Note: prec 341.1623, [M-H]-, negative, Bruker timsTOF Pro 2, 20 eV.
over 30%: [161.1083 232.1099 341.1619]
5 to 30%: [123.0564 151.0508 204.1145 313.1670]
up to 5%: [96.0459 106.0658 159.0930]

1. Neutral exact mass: 342.1692
2. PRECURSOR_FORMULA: C18H21N4O3-
3. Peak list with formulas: 313.1670 C17H21N4O2-, 232.1099 C12H14N3O2-, 204.1145 C11H14N3O-, 161.1083 C10H13N2-, 151.0508 C7H7N2O2-, 123.0564 C6H7N2O-, 106.0658 C7H8N-, 96.0459 C5H6NO-
4. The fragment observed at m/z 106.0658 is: C7H8N-
5. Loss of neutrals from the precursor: CO (carbon monoxide) to 313.1670
6. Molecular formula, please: C18H22N4O3
7. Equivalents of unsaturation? 10
8. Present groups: amide; aniline nitrogen; benzene ring; piperazine
9. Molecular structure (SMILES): C1CN(C(=O)C(=O)NCc2c(C)noc2C)CCN1c1ccccc1
